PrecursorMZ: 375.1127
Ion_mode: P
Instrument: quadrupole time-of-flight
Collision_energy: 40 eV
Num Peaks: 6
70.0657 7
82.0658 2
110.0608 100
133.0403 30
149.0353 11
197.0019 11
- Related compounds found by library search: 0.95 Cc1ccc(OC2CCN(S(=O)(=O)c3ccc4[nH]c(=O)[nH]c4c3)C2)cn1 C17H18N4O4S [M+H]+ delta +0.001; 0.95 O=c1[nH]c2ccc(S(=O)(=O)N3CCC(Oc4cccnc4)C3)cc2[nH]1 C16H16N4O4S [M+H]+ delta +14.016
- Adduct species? [M+H]+
- Elemental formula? C17H18N4O4S
- formula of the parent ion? C17H19N4O4S+
- Assigned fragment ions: 197.0019 C7H5N2O3S+, 133.0403 C7H5N2O+, 110.0608 C6H8NO+, 70.0657 C4H8N+
- Which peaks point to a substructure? 70.0657 = pyrrolinium (proline/pyrrolidine immonium)
- Structural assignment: Cc1ncccc1OC1CCN(S(=O)(=O)c2ccc3[nH]c(=O)[nH]c3c2)C1
